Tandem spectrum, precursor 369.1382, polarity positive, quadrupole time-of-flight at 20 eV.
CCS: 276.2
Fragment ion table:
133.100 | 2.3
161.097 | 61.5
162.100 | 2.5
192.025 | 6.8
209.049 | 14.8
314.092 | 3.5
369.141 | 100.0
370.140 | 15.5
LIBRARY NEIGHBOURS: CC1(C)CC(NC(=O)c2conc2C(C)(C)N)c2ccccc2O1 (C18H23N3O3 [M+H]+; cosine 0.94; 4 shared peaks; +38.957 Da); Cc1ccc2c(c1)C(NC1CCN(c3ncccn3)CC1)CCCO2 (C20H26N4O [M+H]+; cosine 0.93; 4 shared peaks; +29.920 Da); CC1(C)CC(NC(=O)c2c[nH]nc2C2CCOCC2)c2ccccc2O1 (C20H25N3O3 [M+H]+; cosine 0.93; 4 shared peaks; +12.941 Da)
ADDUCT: [M+H]+
NEUTRAL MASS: 368.1307
CANDIDATE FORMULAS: C19H20N4O2S (+0.6 ppm), C14H26ClF4O2P (+3.8 ppm), C15H23ClF6O (-8.8 ppm); 103 CHNOPSFCl formulas within 10 ppm
FORMULA: C19H20N4O2S
FRAGMENTS: 209.049 C8H9N4OS+, 192.025 C8H6N3OS+, 161.097 C11H13O+
NAME: N-(2,2-dimethyl-3,4-dihydro-2H-1-benzopyran-4-yl)-2-(1-methyl-1H-pyrazol-4-yl)-1,3-thiazole-4-carboxamide
SMILES: n1c(C(=O)NC2CC(C)(C)Oc3ccccc32)csc1-c1cnn(C)c1
